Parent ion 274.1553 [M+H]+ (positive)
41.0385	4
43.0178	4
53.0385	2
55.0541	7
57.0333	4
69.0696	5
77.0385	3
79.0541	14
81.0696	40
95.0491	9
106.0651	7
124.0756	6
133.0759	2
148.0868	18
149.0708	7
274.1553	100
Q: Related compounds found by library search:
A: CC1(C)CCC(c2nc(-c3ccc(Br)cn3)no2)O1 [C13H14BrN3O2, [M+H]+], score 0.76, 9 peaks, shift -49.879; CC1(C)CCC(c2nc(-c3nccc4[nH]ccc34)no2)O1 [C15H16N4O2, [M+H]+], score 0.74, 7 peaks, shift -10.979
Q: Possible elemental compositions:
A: C15H19N3O2 (+1.1 ppm), C8H19N9S (-1.4 ppm), C12H20FN3O3 (-3.1 ppm), C12H23ClF3N (+3.3 ppm); 8 CHNOPSFCl formulas within 5 ppm
Q: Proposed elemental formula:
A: C15H19N3O2
Q: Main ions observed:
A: 148.0868 C8H10N3+; 81.0696 C6H9+; 79.0541 C6H7+
Q: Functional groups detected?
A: pyridine
Q: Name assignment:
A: 2,4-dimethyl-6-[5-(oxepan-4-yl)-1,2,4-oxadiazol-3-yl]pyridine
Q: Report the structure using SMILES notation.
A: Cc1cc(C)nc(-c2noc(C3CCCOCC3)n2)c1
Q: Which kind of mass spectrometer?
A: Orbitrap ID-X, MSn scans merged into one pseudo-MS2
Q: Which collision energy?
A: merged NCE 20/40/45/60
